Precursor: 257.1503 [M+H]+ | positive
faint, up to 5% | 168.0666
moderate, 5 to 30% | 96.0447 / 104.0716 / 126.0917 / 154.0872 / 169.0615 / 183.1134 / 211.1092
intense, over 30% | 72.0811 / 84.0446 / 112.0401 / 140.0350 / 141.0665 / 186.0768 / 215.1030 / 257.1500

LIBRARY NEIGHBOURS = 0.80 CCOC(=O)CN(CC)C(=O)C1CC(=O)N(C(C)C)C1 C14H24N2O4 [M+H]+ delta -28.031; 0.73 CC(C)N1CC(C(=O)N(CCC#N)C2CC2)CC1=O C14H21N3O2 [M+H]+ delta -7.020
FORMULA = C12H20N2O4
PRECURSOR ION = C12H21N2O4+
FRAGMENTS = 215.1030 C9H15N2O4+; 186.0768 C8H12NO4+; 169.0615 C7H9N2O3+; 141.0665 C6H9N2O2+; 140.0350 C6H6NO3+; 112.0401 C5H6NO2+; 84.0446 C4H6NO+; 72.0811 C4H10N+
NEUTRAL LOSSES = C3H6 (propene) to 215.1030
RDBE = 4
SMILES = CCOC(=O)CNC(=O)C1CC(=O)N(C(C)C)C1
INSTRUMENT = Bruker timsTOF Pro 2
COLLISION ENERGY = stepped 20/40/60 eV
CCS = 160.0
